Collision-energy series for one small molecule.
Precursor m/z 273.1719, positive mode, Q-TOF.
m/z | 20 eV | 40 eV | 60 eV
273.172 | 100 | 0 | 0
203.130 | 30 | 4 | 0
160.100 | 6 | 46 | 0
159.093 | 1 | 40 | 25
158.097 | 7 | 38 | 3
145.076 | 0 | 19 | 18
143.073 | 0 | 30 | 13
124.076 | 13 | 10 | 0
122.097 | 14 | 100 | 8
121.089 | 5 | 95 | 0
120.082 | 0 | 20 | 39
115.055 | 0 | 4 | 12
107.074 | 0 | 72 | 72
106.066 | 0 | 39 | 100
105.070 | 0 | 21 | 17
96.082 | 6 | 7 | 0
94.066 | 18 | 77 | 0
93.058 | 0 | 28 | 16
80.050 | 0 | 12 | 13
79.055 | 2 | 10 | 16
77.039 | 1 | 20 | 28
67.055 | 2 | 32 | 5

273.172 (C15H21N4O+) rules the low-energy spectrum, and 106.066 (C7H8N+) rules the high-energy one.
{"adduct": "[M+H]+", "fragments": "203.130 C11H15N4+; 122.097 C8H12N+; 121.089 C8H11N+; 120.082 C8H10N+; 115.055 C9H7+; 107.074 C7H9N+; 106.066 C7H8N+; 105.070 C8H9+", "formula": "C15H20N4O", "smiles": "Cc1cccc(C)c1NCc1cn(C2CCOC2)nn1"}
